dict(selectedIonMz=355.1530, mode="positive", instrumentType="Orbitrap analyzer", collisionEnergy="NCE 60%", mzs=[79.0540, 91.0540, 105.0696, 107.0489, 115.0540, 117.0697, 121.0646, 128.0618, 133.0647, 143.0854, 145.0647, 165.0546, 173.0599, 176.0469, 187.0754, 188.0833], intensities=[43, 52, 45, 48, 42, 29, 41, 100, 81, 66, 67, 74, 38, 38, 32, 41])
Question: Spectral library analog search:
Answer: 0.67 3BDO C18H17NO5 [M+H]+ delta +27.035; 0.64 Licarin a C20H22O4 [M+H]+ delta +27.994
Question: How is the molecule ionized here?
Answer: [M+H]+
Question: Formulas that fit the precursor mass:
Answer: C16H23ClN4O3 (-0.4 ppm), C16H22F4O4 (+0.9 ppm), C21H22O5 (-2.8 ppm); 36 CHNOPSFCl formulas within 5 ppm
Question: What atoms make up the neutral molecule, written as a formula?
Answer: C21H22O5
Question: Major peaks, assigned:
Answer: 165.0546 C9H9O3+, 145.0647 C10H9O+, 143.0854 C11H11+, 133.0647 C9H9O+, 128.0618 C10H8+
Question: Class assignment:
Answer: 2-arylbenzofuran flavonoids
Question: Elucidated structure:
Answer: CC=Cc1cc(OC)c2c(c1)C(C)C(c1cc(OC)c3c(c1)OCO3)O2
